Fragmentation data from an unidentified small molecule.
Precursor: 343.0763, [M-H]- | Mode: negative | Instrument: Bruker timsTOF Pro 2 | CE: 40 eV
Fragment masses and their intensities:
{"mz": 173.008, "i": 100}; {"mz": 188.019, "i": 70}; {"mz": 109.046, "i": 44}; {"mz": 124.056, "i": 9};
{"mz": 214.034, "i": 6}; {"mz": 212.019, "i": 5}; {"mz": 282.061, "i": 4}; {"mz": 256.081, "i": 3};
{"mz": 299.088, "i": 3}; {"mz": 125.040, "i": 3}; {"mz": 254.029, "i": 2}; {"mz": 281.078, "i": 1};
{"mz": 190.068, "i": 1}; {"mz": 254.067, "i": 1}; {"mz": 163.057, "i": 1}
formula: C14H17FN2O5S
smiles: Cc1cc(S(=O)(=O)NCC2(CC(N)=O)CC2)cc(C(=O)O)c1F
